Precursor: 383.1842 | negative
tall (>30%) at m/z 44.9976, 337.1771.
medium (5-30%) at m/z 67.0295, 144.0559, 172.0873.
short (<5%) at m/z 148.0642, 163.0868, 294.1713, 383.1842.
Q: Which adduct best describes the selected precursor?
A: [M+HCOO]-
Q: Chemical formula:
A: C18H22N6O
Q: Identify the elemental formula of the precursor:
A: C19H23N6O3-
Q: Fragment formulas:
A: 337.1771 C18H21N6O-; 163.0868 C9H11N2O-; 144.0559 C8H6N3-; 67.0295 C3H3N2-
Q: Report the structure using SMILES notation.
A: C(CC(=O)NCc1ccc(-n2ccnc2)nc1)c1c(C)nn(C)c1C
Q: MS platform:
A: Orbitrap ID-X, MSn scans merged into one pseudo-MS2
Q: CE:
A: stepped or merged NCE 15/20/40/60
